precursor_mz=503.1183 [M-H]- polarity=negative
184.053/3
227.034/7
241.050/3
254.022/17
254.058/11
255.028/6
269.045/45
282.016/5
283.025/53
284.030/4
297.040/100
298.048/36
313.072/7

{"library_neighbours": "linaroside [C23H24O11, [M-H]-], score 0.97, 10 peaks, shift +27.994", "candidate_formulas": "C17H27ClF2N4O7S (-0.3 ppm), C24H29ClF3O2PS (-2.1 ppm), C24H24O12 (-2.4 ppm), C23H22ClF5N2O3 (+3.3 ppm); 262 CHNOPSFCl formulas within 5 ppm", "formula": "C24H24O12", "fragments": "313.072 C17H13O6-; 298.048 C16H10O6-; 297.040 C16H9O6-; 269.045 C15H9O5-; 254.058 C15H10O4-", "class": "Phenylpropanoids and polyketides > Flavonoids", "np_class": "Shikimates and Phenylpropanoids / Flavonoids / Flavones", "smiles": "COC(=O)C1OC(Oc2cc3oc(-c4ccc(OC)cc4)cc(=O)c3c(O)c2OC)C(O)C(O)C1O", "name": "Comanthosid A", "instrument": "Orbitrap ID-X", "collision_energy": "60% (normalized)"}
